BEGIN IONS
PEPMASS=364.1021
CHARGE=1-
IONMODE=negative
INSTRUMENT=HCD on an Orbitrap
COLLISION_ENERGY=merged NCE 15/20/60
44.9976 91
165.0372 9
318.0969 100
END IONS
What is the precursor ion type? [M+HCOO]-. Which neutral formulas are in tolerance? C17H18FNO2S (-1.0 ppm), C10H18N5O5P (-2.1 ppm), C12H18F5NOS (+3.0 ppm), C10H21ClF2N3O2P (+3.4 ppm); 25 CHNOPSFCl formulas within 5 ppm. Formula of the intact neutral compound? C17H18FNO2S. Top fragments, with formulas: 318.0969 C17H17FNO2S-; 165.0372 C9H9OS-. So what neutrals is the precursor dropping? CH2O2 (formic acid from the adduct) to 318.0969. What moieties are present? amide; benzene ring; thiophene; aryl fluoride. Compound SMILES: O=C(NCc1ccc(F)cc1)C1(c2cccs2)CCOCC1.
